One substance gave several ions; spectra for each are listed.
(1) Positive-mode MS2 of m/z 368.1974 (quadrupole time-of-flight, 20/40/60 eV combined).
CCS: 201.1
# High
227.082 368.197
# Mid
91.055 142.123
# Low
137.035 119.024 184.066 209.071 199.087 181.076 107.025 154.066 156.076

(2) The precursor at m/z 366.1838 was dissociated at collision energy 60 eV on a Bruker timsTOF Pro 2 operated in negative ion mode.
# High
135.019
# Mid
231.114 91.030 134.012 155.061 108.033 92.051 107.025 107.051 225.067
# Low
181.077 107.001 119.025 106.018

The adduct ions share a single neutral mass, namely 367.1901 from 368.1974 as [M+H]+, 367.1911 from 366.1838 as [M-H]-.
FORMULA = C21H25N3O3
FRAGMENTS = from the [M+H]+ precursor, 227.082 C13H11N2O2+; 142.123 C8H16NO+; 137.035 C6H5N2O2+; 119.024 C6H3N2O+; 91.055 C7H7+
SMILES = Cc1ccc(Oc2ccc(NC(=O)N3CCC(C4CCOC4)C3)cn2)cc1
